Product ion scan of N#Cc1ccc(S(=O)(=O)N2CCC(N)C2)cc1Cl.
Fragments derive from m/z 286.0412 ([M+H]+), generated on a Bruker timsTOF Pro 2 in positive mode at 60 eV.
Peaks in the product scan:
Big peaks (>30%): 100.018	135.996
Mid-size peaks (5-30%): 99.011	108.984	164.002
Ion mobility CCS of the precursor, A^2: 171.5
